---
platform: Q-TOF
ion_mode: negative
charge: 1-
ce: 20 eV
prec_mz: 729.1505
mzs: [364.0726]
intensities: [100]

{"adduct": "[2M-H]-", "formula": "C14H15N5O5S"}
